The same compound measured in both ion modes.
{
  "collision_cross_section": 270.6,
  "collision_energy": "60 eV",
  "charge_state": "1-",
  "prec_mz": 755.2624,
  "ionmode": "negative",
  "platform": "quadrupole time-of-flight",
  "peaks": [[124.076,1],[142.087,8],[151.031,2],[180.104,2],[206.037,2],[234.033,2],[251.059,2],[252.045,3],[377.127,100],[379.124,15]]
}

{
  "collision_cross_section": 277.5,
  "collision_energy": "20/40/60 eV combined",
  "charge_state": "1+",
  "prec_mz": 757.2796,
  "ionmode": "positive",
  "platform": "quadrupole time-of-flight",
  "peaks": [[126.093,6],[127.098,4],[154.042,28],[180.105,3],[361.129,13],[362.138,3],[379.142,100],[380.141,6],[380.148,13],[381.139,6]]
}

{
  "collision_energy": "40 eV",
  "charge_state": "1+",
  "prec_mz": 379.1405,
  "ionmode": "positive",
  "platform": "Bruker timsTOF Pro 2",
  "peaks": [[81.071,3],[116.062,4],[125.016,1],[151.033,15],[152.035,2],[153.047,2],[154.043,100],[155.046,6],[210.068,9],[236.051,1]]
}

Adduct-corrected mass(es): 378.1348 from 755.2624 as [2M-H]-; 378.1362 from 757.2796 as [2M+H]+; 378.1332 from 379.1405 as [M+H]+.
1. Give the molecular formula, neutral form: C19H23ClN2O4
2. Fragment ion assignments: from the [2M+H]+ precursor, 379.142 C19H24ClN2O4+; 154.042 C8H9ClN+; 126.093 C7H12NO+
3. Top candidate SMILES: CN1C(=O)CC(C(=O)NC2CCC(C(=O)O)CC2)C1c1cccc(Cl)c1
